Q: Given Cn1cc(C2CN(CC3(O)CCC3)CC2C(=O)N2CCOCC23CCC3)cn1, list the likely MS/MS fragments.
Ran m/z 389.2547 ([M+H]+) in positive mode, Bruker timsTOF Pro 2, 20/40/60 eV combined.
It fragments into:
short, below 5%: 133.0764 [C8H9N2+] 136.0871 [C7H10N3+] 149.0709 [C8H9N2O+] 178.0977 [C9H12N3O+]
medium, 5-30%: 95.0606 [C5H7N2+] 121.0763 [C7H9N2+] 150.1026 [C8H12N3+] 188.1184 [C11H14N3+] 190.1341 [C11H16N3+] 216.1136 [C12H14N3O+] 234.1240 [C12H16N3O2+] 244.1449 [C14H18N3O+] 262.1554 [C14H20N3O2+] 343.2131 [C19H27N4O2+] 371.2446 [C21H31N4O2+]
tall, above 30% of base peak: 389.2554 [C21H33N4O3+]
